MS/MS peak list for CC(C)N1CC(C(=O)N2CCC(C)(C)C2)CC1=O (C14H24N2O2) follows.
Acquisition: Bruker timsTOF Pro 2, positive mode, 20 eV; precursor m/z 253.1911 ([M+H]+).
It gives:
72.081 (9), 154.123 (3), 182.118 (100), 211.145 (46), 253.192 (72)
